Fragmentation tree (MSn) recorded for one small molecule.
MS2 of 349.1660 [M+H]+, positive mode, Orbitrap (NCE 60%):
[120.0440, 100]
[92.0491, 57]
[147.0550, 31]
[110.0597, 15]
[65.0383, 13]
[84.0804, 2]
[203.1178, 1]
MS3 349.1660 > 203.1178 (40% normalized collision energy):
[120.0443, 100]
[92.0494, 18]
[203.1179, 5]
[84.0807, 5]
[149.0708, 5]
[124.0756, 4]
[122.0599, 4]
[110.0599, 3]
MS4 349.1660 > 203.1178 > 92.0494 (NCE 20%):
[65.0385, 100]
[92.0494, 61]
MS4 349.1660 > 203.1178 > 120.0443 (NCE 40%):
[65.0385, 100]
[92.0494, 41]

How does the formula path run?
C20H21N4O2+ -(C8H6N2O)-> C12H15N2O+ -(C6H9NO)-> C6H6N+
C20H21N4O2+ -(C8H6N2O)-> C12H15N2O+ -(C5H9N)-> C7H6NO+
1. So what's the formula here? C20H20N4O2
2. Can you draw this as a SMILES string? Cc1ccncc1C(=O)N1CCC(n2cnc3ccccc3c2=O)CC1
